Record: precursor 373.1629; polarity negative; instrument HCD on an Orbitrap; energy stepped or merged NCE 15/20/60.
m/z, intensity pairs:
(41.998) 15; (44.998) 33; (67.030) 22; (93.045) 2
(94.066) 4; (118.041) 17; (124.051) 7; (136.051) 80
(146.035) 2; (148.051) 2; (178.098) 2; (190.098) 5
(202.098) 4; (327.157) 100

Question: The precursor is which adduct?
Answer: [M+HCOO]-
Question: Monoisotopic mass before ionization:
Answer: 328.1648
Question: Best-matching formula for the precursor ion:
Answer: C17H21N6O4-
Question: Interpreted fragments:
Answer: 327.157 C16H19N6O2-, 136.051 C6H6N3O-, 118.041 C6H4N3-, 67.030 C3H3N2-, 41.998 CNO-
Question: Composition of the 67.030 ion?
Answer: C3H3N2-
Question: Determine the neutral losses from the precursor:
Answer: CH2O2 (formic acid from the adduct) to 327.157
Question: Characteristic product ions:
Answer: 41.998 = cyanate
Question: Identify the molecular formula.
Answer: C16H20N6O2
Question: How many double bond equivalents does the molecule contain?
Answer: 10
Question: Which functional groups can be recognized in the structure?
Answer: amide, aniline nitrogen, pyridine, piperidine, pyrazole
Question: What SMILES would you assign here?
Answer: O=C(NC)c1ccn(C2CCCN(c3ccncc3C(N)=O)C2)n1
